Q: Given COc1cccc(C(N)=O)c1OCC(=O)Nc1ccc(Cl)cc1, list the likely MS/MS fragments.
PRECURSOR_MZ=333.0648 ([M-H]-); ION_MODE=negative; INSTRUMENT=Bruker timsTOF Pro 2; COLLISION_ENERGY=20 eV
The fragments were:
151.0273 6
163.0393 9 C9H7O3-
166.0508 46 C8H8NO3-
206.0453 7 C10H8NO4-
217.0300 13
232.0532 23 C13H11ClNO-
260.0374 7
275.0592 34 C14H12ClN2O2-
276.0435 100 C14H11ClNO3-
290.0602 10 C15H13ClNO3-
315.0545 22 C16H12ClN2O3-
333.0651 41 C16H14ClN2O4-
